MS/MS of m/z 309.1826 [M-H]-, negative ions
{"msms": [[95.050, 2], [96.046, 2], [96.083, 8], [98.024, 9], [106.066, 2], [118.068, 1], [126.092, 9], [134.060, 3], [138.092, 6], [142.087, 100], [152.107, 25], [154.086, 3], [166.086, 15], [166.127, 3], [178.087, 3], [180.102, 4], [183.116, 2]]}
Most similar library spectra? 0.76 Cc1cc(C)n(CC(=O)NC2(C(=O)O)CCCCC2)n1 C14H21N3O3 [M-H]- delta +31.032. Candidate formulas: C16H26N2O4 (+2.0 ppm), C9H23FN8O3 (+7.0 ppm), C16H29ClF2O (+7.7 ppm); 22 CHNOPSFCl formulas within 10 ppm. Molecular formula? C16H26N2O4. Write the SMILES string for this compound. CC(C)CN1CC(C(=O)NC2(C(=O)O)CCCCC2)CC1=O. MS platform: Bruker timsTOF Pro 2. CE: 60 eV. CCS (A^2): 184.3.
